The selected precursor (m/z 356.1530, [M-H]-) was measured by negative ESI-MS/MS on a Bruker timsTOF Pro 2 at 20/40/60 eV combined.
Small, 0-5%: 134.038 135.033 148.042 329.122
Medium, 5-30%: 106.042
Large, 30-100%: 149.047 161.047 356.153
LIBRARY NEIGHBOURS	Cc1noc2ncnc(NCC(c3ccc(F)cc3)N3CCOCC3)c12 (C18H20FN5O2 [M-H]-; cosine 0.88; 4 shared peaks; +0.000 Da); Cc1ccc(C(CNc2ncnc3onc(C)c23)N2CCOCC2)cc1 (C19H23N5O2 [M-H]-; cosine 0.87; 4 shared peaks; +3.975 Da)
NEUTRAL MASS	357.1601
FORMULA	C18H20FN5O2
GROUPS	tertiary amine; benzene ring; morpholine; pyrimidine; aryl fluoride
SMILES	Cc1noc2ncnc(NCC(c3cccc(F)c3)N3CCOCC3)c12
